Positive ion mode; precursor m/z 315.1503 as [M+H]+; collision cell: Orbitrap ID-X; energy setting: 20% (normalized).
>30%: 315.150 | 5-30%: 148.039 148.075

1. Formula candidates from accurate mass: C18H19FN2O2 (-0.1 ppm), C9H21F2N6O2P (-0.5 ppm), C13H22F4N2S (-3.1 ppm), C12H25Cl2FN4 (-3.2 ppm), C14H28Cl2O3 (+4.7 ppm); 20 CHNOPSFCl formulas within 5 ppm
2. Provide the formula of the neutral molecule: C18H19FN2O2
3. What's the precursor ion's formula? C18H20FN2O2+
4. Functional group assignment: amide, benzene ring, pyridine, aryl fluoride
5. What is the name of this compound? rac-(2R,3R)-N-[(3-fluoro-4-methylphenyl)methyl]-2-(pyridin-4-yl)oxolane-3-carboxamide
6. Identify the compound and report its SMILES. Cc1ccc(CNC(=O)C2CCOC2c2ccncc2)cc1F
